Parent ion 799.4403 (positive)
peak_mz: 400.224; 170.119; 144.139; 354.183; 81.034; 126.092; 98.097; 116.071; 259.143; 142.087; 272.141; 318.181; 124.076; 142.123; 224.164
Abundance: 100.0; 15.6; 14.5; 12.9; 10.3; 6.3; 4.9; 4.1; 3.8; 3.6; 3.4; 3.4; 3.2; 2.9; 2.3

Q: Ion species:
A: [2M+H]+
Q: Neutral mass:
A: 399.2158
Q: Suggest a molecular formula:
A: C22H29N3O4
Q: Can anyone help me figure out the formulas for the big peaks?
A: 400.224 C22H30N3O4+; 354.183 C20H24N3O3+; 259.143 C15H19N2O2+; 170.119 C9H16NO2+; 144.139 C8H18NO+; 126.092 C7H12NO+; 98.097 C6H12N+; 81.034 C5H5O+
Q: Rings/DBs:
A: 10
Q: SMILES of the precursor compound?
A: CCOCC1CCCN(C(=O)NCc2cccc(C(=O)NCc3ccco3)c2)C1
Q: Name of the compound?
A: 3-(ethoxymethyl)-N-[(3-{[(furan-2-yl)methyl]carbamoyl}phenyl)methyl]piperidine-1-carboxamide
Q: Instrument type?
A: Bruker timsTOF Pro 2
Q: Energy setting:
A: stepped 20/40/60 eV
Q: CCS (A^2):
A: 276.1
